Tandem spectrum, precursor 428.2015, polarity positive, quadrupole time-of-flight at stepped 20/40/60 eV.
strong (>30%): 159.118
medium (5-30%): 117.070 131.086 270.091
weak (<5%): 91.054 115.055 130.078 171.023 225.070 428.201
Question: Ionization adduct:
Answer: [M+H]+
Question: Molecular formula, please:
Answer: C23H29N3O3S
Question: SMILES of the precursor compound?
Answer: C(=O)(NC(C)c1ccc2c(c1)CCCC2)C1CCN(S(=O)(=O)c2cccnc2)CC1
Question: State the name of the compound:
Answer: 1-(pyridine-3-sulfonyl)-N-[1-(5,6,7,8-tetrahydronaphthalen-2-yl)ethyl]piperidine-4-carboxamide
